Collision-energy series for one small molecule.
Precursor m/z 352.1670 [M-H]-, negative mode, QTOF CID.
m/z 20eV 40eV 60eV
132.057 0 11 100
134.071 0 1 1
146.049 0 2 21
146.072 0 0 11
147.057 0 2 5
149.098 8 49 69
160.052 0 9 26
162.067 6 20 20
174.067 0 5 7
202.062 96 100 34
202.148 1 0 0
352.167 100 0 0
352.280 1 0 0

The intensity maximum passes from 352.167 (C20H22N3O3-) at low energy to 132.057 (C7H6N3-) at high energy.
Fragments: 202.062 C10H8N3O2-; 162.067 C8H8N3O-; 160.052 C8H6N3O-; 149.098 C10H13O-; 146.072 C8H8N3-; 146.049 C8H6N2O-; 132.057 C7H6N3-
Formula: C20H23N3O3
Name: 4-[2-(2-tert-butylphenoxy)acetyl]-8-methyl-1H,2H,3H,4H-pyrido[2,3-b]pyrazin-2-one
Smiles: Cc1ccnc2c1NC(=O)CN2C(=O)COc1ccccc1C(C)(C)C
